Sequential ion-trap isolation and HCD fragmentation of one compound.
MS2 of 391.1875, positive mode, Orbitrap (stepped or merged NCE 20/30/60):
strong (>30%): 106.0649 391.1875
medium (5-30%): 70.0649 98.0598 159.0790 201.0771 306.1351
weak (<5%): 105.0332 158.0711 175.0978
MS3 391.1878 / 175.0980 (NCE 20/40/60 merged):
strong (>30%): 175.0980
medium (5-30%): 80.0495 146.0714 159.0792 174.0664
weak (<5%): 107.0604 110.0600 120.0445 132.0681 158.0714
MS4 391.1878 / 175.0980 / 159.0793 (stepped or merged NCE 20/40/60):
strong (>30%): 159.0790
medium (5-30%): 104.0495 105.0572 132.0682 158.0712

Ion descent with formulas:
C21H23N6O2+, minus C12H12N2O2 gives C9H11N4+, minus H2N gives C9H9N3+
- Fragmented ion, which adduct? [M+H]+
- Formula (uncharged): C21H22N6O2
- SMILES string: O=C(NCc1ccc(-n2ccnc2)nc1)Nc1ccc(CN2CCCC2=O)cc1
